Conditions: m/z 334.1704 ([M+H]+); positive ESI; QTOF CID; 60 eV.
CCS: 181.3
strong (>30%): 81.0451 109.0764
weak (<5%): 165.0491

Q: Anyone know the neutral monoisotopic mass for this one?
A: 333.1623
Q: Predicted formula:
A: C16H23N5OS
Q: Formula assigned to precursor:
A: C16H24N5OS+
Q: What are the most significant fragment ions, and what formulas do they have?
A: 109.0764 C6H9N2+, 81.0451 C4H5N2+
Q: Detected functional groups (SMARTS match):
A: amide; tertiary amine; pyrrolidine; pyrazole; thiazole
Q: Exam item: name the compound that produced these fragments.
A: N-{1-[(1-ethyl-1H-pyrazol-4-yl)methyl]-3-(4-methyl-1,3-thiazol-2-yl)pyrrolidin-3-yl}acetamide
Q: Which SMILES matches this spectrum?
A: CCn1cc(CN2CCC(NC(C)=O)(c3nc(C)cs3)C2)cn1
